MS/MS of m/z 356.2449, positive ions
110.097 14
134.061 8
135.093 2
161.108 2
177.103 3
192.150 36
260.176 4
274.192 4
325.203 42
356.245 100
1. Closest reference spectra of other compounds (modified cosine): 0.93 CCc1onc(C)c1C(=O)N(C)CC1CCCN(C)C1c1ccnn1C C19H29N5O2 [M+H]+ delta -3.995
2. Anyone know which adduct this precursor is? [M+H]+
3. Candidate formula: C20H29N5O
4. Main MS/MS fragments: 325.203 C19H25N4O+, 274.192 C16H24N3O+, 260.176 C15H22N3O+, 192.150 C11H18N3+, 177.103 C10H13N2O+, 134.061 C8H8NO+, 110.097 C7H12N+
5. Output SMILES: CCc1cnccc1C(=O)N(C)CC1CCCN(C)C1c1ccnn1C
6. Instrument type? Bruker timsTOF Pro 2
7. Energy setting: 20 eV
8. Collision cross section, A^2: 189.8
